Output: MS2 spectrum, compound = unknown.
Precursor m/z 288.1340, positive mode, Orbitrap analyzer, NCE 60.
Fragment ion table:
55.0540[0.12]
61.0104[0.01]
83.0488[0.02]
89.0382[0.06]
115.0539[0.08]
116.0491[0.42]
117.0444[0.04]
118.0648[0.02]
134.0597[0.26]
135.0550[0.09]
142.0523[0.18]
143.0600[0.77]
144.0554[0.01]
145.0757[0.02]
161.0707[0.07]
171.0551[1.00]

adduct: [M+H]+
formula: C15H17N3O3
smiles: CC(NC(=O)c1ccc(-n2cccn2)cc1)C(C)C(=O)O
